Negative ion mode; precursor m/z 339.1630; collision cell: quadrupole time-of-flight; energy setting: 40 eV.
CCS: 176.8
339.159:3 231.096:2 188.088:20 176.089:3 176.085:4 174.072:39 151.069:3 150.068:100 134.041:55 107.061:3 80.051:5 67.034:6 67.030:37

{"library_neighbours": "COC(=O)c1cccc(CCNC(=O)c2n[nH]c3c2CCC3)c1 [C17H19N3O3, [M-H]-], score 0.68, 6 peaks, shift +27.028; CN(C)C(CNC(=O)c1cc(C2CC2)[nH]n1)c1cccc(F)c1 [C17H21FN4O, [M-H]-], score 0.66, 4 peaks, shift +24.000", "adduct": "[M-H]-", "neutral_mass": "340.1699", "candidate_formulas": "C19H21FN4O (+1.0 ppm), C10H24N6O7 (-1.1 ppm), C18H28O4S (-1.6 ppm), C16H27F3O2S (+5.6 ppm), C9H25ClN10S (+8.8 ppm); 43 CHNOPSFCl formulas within 10 ppm", "formula": "C19H21FN4O", "smiles": "c1cc(C(=O)NCC(C)(C)c2c[nH]c3cc(F)ccc23)n(C2CC2)n1"}
